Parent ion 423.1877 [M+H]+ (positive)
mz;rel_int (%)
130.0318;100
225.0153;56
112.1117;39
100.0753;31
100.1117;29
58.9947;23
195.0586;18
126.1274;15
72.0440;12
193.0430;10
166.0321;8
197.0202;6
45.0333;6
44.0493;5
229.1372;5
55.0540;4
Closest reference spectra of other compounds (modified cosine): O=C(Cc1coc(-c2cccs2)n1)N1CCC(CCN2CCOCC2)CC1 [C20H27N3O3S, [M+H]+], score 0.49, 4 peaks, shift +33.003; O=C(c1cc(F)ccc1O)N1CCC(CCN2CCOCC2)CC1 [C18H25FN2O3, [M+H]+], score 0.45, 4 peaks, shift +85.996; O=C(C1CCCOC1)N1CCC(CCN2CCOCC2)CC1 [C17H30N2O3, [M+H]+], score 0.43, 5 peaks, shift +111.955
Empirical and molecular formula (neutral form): C20H30N4O2S2
Molecular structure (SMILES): Cc1sc2nc(CSC(C)C(=O)NCCN3CCCC(C)C3)[nH]c(=O)c2c1C
Instrument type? Orbitrap ID-X
Collision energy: 60% (normalized)
